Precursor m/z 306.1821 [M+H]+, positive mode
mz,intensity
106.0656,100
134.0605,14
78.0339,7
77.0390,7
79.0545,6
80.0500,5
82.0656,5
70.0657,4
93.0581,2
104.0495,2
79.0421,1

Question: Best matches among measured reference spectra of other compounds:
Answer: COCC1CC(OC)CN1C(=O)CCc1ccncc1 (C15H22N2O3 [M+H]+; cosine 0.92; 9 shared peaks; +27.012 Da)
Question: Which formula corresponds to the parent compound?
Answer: C16H23N3O3
Question: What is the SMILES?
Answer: CCN(CC(=O)O)C1CC(NC(=O)CCc2ccncc2)C1
Question: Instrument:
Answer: Bruker timsTOF Pro 2
Question: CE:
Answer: 60 eV
Question: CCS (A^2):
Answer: 166.1
